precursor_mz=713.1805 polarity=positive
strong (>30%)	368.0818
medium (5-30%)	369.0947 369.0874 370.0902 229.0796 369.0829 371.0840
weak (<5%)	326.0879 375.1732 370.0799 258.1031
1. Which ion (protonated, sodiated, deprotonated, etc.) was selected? [2M+Na]+
2. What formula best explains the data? C17H16FN3O2S
3. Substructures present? urea; benzene ring; thiophene; aryl fluoride
4. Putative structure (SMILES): O=C(NCCc1coc(-c2ccc(F)cc2)n1)NCc1cccs1
5. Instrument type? Bruker timsTOF Pro 2
6. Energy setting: 60 eV
7. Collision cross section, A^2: 249.9
